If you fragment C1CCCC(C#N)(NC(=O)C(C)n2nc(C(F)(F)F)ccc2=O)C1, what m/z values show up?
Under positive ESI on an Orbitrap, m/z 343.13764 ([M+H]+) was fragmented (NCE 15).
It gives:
[98.09601,13] [148.07538,3] [165.02686,4] [191.04257,15] [219.03758,100] [343.13565,4]
